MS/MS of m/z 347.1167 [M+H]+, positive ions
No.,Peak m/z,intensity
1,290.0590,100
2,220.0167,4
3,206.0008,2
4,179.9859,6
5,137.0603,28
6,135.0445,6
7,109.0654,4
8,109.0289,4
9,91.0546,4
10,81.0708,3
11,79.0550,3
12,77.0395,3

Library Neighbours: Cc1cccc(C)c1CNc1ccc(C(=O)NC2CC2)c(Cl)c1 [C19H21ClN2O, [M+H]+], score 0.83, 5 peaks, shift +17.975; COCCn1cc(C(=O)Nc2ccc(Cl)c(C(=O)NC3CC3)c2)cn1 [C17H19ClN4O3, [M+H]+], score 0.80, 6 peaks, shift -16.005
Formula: C18H19ClN2O3
Fragments: 290.0590 C15H13ClNO3+; 179.9859 C8H3ClNO2+; 137.0603 C8H9O2+
Smiles: c1cc(NC(=O)c2occc2C(C)C)cc(C(=O)NC2CC2)c1Cl
Instrument: Bruker timsTOF Pro 2
Collision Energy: 20/40/60 eV combined
Ccs: 186.7
